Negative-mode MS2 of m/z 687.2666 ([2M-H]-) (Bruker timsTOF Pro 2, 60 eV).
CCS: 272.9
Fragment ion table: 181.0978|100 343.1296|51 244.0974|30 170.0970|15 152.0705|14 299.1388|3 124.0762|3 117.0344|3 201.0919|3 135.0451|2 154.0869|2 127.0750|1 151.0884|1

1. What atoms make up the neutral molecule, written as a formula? C18H20N2O5
2. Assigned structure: C1COCCC1(NC(=O)Cc1ccc(C(=O)O)cc1)c1cc(C)no1
